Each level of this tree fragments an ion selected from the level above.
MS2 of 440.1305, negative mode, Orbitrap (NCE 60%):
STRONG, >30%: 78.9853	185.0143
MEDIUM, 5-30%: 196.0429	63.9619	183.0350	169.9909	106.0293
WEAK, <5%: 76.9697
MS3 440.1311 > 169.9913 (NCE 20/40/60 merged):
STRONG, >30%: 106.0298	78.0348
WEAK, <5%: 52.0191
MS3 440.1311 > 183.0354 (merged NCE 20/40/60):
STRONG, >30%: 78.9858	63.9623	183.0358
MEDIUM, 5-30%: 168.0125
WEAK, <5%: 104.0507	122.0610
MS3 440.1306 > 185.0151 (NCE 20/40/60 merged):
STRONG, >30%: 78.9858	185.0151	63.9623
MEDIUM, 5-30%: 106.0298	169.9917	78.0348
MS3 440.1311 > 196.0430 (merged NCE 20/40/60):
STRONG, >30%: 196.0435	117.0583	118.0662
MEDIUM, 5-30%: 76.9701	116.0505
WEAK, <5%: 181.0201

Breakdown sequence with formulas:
C19H26N3O5S2- -(C13H22N2O2S)-> C6H4NO3S-
C19H26N3O5S2- -(C11H17N2O3S)-> C8H9NO2S-
C19H26N3O5S2- -(C12H19N2O2S)-> C7H7NO3S-
C19H26N3O5S2- -(C10H16N2O3S)-> C9H10NO2S-
1. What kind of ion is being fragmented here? [M-H]-
2. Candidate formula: C19H27N3O5S2
3. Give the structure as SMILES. CN(CCOc1ccc(NS(C)(=O)=O)cc1)CCc1ccc(NS(C)(=O)=O)cc1
4. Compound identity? Dofetilide
